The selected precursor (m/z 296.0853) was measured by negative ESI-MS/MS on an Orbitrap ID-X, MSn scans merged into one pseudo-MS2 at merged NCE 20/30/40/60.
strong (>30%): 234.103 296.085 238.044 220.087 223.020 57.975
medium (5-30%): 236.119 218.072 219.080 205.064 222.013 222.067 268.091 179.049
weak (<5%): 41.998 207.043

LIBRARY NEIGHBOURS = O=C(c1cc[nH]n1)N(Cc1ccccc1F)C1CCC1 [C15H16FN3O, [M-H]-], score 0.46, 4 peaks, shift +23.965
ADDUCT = [M-H]-
FORMULA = C16H15N3OS
RDBE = 11
CLASS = Benzoxazines
SMILES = Cn1c(C#N)ccc1-c1ccc2c(c1)C(C)(C)OC(=S)N2
NAME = Tanaproget
